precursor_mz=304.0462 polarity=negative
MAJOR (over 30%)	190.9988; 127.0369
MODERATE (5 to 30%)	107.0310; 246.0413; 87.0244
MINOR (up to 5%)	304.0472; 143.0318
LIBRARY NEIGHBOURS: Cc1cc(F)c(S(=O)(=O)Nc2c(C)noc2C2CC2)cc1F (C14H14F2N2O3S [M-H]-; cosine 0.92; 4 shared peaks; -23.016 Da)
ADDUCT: [M-H]-
FORMULA: C12H13F2NO4S
RDBE: 6
SMILES: N(CC=C)(CC(=O)O)S(=O)(=O)c1cccc(C(F)F)c1
INSTRUMENT: Bruker timsTOF Pro 2
COLLISION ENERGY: 20/40/60 eV combined
CCS: 160.8
